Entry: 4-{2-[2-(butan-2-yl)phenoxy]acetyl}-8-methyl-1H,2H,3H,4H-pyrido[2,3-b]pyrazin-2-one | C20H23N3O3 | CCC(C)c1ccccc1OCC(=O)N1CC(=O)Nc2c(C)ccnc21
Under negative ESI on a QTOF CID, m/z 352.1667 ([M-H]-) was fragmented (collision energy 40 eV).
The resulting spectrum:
m/z 132.0571, Int. 0.14
m/z 146.0486, Int. 0.03
m/z 149.0976, Int. 0.43
m/z 160.0516, Int. 0.08
m/z 162.0678, Int. 0.20
m/z 174.0673, Int. 0.07
m/z 202.0627, Int. 1.00
